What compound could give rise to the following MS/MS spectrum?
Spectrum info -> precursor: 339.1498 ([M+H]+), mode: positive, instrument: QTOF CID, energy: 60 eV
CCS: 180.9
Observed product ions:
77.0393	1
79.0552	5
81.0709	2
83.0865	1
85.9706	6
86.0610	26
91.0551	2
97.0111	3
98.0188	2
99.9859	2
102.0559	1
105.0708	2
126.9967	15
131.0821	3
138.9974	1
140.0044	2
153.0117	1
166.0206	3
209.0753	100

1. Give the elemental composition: C15H22N4O3S
2. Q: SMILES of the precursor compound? NC(=O)C1CN(C(=O)Nc2ncc(C3CCCCC3)s2)CCO1
